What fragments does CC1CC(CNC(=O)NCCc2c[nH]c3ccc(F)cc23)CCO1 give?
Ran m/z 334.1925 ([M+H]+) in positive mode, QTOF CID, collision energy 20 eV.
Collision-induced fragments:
5–30 %: 95.0863,113.0968,130.1238,156.1025,205.0783
> 30 %: 162.0718,179.0984,334.1930
CCS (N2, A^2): 174.5
